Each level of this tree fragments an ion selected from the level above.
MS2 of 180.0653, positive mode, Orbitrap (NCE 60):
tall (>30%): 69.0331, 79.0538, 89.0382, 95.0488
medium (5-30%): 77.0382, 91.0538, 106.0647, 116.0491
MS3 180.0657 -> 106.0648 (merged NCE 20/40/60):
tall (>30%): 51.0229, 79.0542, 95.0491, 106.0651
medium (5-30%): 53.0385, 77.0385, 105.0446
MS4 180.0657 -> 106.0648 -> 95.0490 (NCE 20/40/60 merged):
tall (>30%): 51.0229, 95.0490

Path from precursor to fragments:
C9H10NO3+ -(C2H2O3)-> C7H8N+
Adduct: [M+H]+
Formula: C9H9NO3
Name: 6-cyclopropyl-2-oxo-1,2-dihydropyridine-4-carboxylic acid
Smiles: O=C(O)c1cc(C2CC2)[nH]c(=O)c1
